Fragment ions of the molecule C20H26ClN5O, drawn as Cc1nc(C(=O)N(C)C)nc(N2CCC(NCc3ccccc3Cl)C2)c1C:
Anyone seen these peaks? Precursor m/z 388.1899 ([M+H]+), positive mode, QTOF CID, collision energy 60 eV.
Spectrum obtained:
| m/z | rel. int. | ion |
|---|---|---|
| 219.125 | 69 | C11H15N4O+ |
| 189.114 | 42 | C10H13N4+ |
| 175.101 | 41 |  |
| 174.103 | 89 | C10H12N3+ |
| 162.092 | 168 |  |
| 161.083 | 44 | C8H9N4+ |
| 157.077 | 64 | C10H9N2+ |
| 148.088 | 47 |  |
| 146.073 | 91 |  |
| 134.073 | 114 |  |
| 125.016 | 999 | C7H6Cl+ |
| 122.072 | 38 | C6H8N3+ |
| 120.066 | 56 |  |
| 119.061 | 41 |  |
| 105.046 | 49 |  |
| 99.001 | 35 |  |
| 93.046 | 58 |  |
| 89.040 | 57 | C7H5+ |
CCS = 191.0
